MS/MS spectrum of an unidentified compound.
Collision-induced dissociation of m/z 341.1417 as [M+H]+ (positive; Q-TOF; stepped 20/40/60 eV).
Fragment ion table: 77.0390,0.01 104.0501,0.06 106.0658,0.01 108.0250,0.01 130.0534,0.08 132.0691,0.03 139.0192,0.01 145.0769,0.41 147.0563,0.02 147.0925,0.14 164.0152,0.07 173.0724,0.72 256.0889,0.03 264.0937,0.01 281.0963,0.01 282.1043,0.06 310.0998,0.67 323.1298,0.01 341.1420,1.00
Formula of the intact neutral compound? C18H17FN4O2. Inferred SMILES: CNC(=O)c1cc(NC(=O)c2ccc3c(c2)nc(C)n3C)ccc1F.
